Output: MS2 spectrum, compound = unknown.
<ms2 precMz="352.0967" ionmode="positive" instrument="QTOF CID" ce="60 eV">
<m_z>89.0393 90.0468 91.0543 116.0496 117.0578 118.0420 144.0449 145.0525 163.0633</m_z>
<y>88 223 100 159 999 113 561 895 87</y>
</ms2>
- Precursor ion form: [M+H]+
- Which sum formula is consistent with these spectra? C15H17N3O5S
- Write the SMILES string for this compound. COCCn1cc(S(=O)(=O)N2CCc3cccc(C(=O)O)c32)cn1
